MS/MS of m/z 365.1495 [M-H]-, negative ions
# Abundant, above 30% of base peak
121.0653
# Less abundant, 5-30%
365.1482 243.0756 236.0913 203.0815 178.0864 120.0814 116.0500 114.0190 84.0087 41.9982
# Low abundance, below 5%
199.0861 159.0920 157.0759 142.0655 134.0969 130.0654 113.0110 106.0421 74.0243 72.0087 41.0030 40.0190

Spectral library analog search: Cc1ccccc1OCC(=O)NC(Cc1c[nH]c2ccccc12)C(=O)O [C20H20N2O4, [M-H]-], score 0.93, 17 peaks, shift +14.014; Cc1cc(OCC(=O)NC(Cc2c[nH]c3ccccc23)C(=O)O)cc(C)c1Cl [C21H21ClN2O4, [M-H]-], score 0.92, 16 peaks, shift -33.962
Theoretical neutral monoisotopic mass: 366.1580
Provide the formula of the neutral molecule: C21H22N2O4
Formula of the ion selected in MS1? C21H21N2O4-
Can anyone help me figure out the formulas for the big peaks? 236.0913 C12H14NO4-; 203.0815 C11H11N2O2-; 178.0864 C10H12NO2-; 121.0653 C8H9O-; 120.0814 C8H10N-; 116.0500 C8H6N-; 114.0190 C4H4NO3-; 84.0087 C3H2NO2-
Rings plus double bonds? 12
Candidate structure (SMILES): c1c(C)ccc(C)c1OCC(=O)NC(Cc1c[nH]c2ccccc12)C(=O)O
Which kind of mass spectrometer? Orbitrap ID-X, MSn scans merged into one pseudo-MS2
Collision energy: NCE 20/30/40/60 merged
